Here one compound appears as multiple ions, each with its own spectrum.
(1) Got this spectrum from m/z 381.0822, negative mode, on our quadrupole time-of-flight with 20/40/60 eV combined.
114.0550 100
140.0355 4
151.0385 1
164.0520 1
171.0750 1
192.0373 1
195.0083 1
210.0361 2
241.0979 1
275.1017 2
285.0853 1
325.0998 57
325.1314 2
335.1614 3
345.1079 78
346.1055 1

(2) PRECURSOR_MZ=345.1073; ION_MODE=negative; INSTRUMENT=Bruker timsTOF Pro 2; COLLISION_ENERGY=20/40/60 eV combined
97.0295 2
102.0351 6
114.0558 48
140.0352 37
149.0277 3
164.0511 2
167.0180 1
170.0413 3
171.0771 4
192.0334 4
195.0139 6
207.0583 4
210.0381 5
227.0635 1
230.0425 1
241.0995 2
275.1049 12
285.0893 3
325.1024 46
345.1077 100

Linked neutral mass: 346.1128 from 381.0822 as [M+Cl]-; 346.1146 from 345.1073 as [M-H]-
- Best-fit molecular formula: C15H17F3N2O4
- Give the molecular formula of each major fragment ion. from the [M+Cl]- precursor, 345.1079 C15H16F3N2O4-; 325.0998 C15H15F2N2O4-; 140.0355 C6H6NO3-; 114.0550 C5H8NO2-
- Tentative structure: COc1ccc(C(NC(=O)NC2CC(C(=O)O)C2)C(F)(F)F)cc1
